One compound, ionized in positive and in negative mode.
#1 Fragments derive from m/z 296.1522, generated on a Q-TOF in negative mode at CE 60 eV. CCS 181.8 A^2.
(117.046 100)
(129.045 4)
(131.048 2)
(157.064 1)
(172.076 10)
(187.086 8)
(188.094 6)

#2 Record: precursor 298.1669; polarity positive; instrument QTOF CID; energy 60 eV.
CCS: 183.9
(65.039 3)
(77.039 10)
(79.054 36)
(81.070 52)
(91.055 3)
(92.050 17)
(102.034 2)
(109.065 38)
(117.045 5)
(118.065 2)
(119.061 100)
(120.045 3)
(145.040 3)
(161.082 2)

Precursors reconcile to 297.1595 from 296.1522 as [M-H]-; 297.1596 from 298.1669 as [M+H]+.
Formula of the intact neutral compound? C16H19N5O. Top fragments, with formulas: from the [M+H]+ precursor, 109.065 C7H9O+; 92.050 C6H6N+; 81.070 C6H9+; 79.054 C6H7+; 77.039 C6H5+. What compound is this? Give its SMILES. c1cc(NC(=O)C2C3CCCC32)ccc1-c1n[nH]c(CN)n1.
